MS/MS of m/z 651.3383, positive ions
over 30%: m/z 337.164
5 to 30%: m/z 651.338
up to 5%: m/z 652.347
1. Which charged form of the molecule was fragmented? [2M+Na]+
2. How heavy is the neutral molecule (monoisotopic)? 314.1743
3. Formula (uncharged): C17H22N4O2
4. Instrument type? Bruker timsTOF Pro 2
5. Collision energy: 20 eV
6. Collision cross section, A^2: 238.6
